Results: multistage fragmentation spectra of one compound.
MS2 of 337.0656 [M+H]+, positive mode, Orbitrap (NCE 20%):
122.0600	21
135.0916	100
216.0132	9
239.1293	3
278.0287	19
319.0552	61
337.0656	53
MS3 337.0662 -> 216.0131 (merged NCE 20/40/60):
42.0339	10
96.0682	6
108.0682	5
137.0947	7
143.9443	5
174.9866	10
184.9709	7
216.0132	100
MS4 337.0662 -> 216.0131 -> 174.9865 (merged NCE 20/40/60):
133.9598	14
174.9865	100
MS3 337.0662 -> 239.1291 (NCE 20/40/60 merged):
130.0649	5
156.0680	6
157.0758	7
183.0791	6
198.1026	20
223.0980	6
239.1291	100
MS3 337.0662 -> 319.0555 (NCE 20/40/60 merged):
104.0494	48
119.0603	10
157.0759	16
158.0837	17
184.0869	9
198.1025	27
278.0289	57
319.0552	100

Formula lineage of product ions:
C14H18BrN4O+ -(C7H7NO)-> C7H11BrN3+ -(C2H3N)-> C5H8BrN2+
C14H18BrN4O+ -(BrH3O)-> C14H15N4+
C14H18BrN4O+ -(H2O)-> C14H16BrN4+
{"formula": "C14H17BrN4O", "smiles": "Cc1nc(C)c(Br)c(N(C)CC(O)c2cccnc2)n1"}
